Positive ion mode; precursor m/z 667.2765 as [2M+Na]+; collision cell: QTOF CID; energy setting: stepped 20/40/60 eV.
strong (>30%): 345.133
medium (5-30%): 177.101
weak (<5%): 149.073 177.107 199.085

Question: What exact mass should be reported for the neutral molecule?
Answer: 322.1430
Question: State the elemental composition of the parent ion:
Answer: C36H36N8NaO4+
Question: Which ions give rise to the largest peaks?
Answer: 345.133 C18H18N4NaO2+, 177.101 C10H13N2O+
Question: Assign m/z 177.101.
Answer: C10H13N2O+
Question: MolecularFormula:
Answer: C18H18N4O2
Question: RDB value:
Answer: 12
Question: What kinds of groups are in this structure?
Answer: tertiary amine; benzene ring; pyridine; morpholine
Question: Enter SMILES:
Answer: c1ccc(-c2nc(C3CN(Cc4ccccn4)CCO3)no2)cc1
